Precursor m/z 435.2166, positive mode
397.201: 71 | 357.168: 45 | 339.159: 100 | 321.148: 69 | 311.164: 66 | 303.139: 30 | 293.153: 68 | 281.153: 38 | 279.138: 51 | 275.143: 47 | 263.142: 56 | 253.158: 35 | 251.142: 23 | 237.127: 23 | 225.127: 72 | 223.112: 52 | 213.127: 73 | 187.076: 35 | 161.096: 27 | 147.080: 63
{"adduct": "[M+H]+", "neutral_mass": "434.2105", "formula": "C24H31FO6", "fragments": "397.201 C24H29O5+, 339.159 C21H23O4+, 321.148 C21H21O3+, 225.127 C16H17O+, 213.127 C15H17O+", "class": "Steroids and steroid derivatives / Hydroxysteroids", "name": "Triamcinolone acetonide", "smiles": "CC1(C)OC2CC3C4CCC5=CC(=O)C=CC5(C)C4(F)C(O)CC3(C)C2(C(=O)CO)O1", "instrument": "Orbitrap ID-X", "collision_energy": "20% (normalized)"}
